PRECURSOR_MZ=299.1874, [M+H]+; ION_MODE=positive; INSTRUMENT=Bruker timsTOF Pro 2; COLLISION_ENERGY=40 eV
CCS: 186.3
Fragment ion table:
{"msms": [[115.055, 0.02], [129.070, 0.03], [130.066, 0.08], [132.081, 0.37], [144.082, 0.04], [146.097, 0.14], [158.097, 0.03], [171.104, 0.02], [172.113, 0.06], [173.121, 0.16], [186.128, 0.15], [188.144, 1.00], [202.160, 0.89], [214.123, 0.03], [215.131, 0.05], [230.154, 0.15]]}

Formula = C17H22N4O
Smiles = CC(C)(C)c1ccc2c(c1)CN(C(=O)Cn1ccnn1)CC2
